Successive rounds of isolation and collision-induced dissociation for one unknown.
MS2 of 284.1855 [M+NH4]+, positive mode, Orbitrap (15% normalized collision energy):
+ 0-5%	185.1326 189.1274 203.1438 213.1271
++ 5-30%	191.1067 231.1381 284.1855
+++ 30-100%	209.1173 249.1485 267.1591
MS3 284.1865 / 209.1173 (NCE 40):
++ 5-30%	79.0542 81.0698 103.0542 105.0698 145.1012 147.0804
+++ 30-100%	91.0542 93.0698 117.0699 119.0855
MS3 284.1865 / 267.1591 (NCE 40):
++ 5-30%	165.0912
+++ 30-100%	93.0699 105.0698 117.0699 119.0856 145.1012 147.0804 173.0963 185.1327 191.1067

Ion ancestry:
C15H26NO4+, minus C3H9NO gives C12H17O3+
C15H26NO4+, minus H3N gives C15H23O4+
Proposed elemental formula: C15H22O4
Which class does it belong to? Alcohols and polyols
Report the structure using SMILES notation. C=C(C(=O)O)C1CCC2(C)CCC(O)C2(C(C)=O)C1
What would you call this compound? Cyperanic acid
